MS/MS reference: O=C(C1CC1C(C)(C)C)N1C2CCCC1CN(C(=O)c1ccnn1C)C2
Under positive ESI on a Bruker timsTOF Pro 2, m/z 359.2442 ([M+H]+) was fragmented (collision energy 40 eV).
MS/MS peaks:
+++ (above 30% of base peak): m/z 235.1560 [C12H19N4O+], 109.0400 [C5H5N2O+]
++ (5-30%): m/z 218.1295 [C12H16N3O+], 153.1024 [C8H13N2O+], 125.0967 [C8H13O+], 110.0969 [C7H12N+], 97.1015 [C7H13+], 83.0858 [C6H11+], 69.0336 [C4H5O+]
+ (below 5%): m/z 289.1674 [C15H21N4O2+], 107.0859 [C8H11+], 83.0489
Collision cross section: 192.0
